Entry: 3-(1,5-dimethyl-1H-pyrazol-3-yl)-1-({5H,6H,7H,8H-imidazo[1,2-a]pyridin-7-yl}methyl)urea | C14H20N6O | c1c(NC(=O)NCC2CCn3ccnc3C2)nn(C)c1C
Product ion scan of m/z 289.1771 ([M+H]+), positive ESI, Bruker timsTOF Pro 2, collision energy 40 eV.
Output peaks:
MZ: [178.098, 152.119, 138.067, 135.092, 122.084, 121.077, 112.087]
int: [100, 8, 6, 10, 4, 6, 13]
Collision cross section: 169.4
